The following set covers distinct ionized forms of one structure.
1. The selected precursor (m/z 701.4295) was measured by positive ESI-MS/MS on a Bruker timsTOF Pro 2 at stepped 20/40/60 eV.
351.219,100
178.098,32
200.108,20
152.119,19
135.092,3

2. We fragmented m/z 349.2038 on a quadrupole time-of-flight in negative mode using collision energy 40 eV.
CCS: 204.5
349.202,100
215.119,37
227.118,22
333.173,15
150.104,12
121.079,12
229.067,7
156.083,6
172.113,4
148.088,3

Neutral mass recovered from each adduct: 350.2111 from 701.4295 as [2M+H]+; 350.2111 from 349.2038 as [M-H]-.
Q: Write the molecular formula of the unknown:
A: C21H26N4O
Q: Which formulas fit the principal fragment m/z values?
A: from the [M-H]- precursor, 333.173 C20H21N4O-; 227.118 C14H15N2O-; 215.119 C13H15N2O-; 150.104 C8H12N3-; 121.079 C7H9N2-
Q: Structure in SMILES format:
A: CC(C)(C)c1ccc2cc(C(=O)N3CCC(c4ccn[nH]4)CC3)[nH]c2c1
